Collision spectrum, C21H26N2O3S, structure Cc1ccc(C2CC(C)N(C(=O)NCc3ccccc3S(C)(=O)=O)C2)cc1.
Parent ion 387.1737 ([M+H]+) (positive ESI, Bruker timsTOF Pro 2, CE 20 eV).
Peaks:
105.070 [3] = C8H9+ | 119.050 [8] = C8H7O+ | 159.118 [59] = C12H15+ | 160.076 [9] = C10H10NO+ | 176.144 [21] = C12H18N+ | 202.123 [100] = C13H16NO+ | 387.175 [86] = C21H27N2O3S+
Ion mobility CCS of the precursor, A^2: 197.4
